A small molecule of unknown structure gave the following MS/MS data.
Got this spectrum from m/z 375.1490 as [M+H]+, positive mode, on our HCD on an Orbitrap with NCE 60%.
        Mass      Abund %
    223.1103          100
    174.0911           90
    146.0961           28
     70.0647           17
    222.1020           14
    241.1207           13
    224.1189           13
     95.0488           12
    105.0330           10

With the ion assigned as [M+H]+, the free molecule has mass 375.1490 - 1.0073 = 374.1417.
Elemental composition C18H22N4O3S (+1.2 ppm, RDBE 10), picked from 52 formulas within 5 ppm.
Interpreting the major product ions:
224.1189 C14H14N3+, loss of C4H9NO3S
222.1020 C14H12N3+, loss of C4H11NO3S
105.0330 C7H5O+, loss of C11H18N4O2S; benzoyl
70.0647 C4H8N+, loss of C14H15N3O3S; pyrrolinium (proline/pyrrolidine immonium)
We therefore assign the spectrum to Cc1c(NC(=O)c2ccc(S(=O)(=O)N3CCCC3)cc2)n[nH]c1C1CC1, a compound of formula C18H22N4O3S.
